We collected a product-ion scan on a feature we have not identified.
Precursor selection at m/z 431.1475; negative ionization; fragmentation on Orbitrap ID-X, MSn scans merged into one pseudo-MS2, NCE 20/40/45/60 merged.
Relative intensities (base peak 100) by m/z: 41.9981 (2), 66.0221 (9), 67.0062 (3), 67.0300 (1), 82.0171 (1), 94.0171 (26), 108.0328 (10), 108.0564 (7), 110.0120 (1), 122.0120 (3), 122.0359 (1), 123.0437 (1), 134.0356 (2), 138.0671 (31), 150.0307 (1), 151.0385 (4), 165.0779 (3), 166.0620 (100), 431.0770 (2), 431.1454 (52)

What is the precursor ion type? [M-H]-. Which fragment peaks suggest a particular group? 41.9981 = cyanate. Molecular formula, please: C22H20N6O4. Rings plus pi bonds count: 16. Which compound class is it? Organooxygen compounds / Ethers. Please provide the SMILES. Cc1cnc(NC(=O)c2cc(Oc3cnc(C(=O)N(C)C)nc3)c3cc(C)oc3c2)cn1.
